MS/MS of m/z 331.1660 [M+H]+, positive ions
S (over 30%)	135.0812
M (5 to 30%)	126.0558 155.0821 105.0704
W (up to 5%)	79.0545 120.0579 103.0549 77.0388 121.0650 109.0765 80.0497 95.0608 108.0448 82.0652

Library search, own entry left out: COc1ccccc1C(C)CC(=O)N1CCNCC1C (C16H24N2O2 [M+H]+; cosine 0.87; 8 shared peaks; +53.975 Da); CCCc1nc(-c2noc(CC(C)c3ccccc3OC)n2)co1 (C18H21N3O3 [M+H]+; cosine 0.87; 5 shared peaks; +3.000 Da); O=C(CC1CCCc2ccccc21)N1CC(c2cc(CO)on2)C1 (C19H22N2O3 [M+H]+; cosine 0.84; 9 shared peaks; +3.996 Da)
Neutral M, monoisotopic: 330.1580
Give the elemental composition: C18H22N2O4
Proposed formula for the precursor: C18H23N2O4+
Which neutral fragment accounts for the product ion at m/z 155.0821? C11H12O2
Elucidated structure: COc1ccccc1C(C)CC(=O)N1CC(c2cc(CO)on2)C1
MS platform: Bruker timsTOF Pro 2
Which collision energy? 40 eV
CCS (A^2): 182.9
